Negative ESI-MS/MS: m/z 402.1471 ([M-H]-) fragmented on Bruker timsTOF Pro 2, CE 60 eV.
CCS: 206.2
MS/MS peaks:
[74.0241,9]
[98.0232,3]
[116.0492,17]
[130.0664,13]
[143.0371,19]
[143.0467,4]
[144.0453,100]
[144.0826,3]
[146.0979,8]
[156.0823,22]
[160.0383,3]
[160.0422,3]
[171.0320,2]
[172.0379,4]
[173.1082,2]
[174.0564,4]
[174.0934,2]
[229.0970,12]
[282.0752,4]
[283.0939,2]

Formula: C23H21N3O4
Smiles: O=C1COCC(CC2CN(C(=O)c3c[nH]c(=O)c4ccccc34)c3ccccc32)N1
